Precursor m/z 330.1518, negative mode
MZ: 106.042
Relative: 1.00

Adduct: [M-H]-. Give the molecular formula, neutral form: C19H22FNO3. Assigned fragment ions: 106.042 C7H6O-. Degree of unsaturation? 9. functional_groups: carboxylic acid, secondary amine, benzene ring, aryl fluoride. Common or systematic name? 2-[({3-[(2-fluorophenyl)methoxy]phenyl}methyl)amino]-3-methylbutanoic acid. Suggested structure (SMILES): CC(C)C(NCc1cccc(OCc2ccccc2F)c1)C(=O)O. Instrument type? Bruker timsTOF Pro 2. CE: 60 eV. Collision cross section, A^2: 190.2.
